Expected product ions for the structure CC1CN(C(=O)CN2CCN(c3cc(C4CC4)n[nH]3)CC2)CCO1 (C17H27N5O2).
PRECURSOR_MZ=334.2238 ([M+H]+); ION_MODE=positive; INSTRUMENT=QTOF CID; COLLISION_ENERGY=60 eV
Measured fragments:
70.0649 / 15
82.0651 / 17
124.0868 / 16
134.0716 / 39
150.1030 / 28
162.1028 / 33
175.0985 / 88
190.1217 / 100
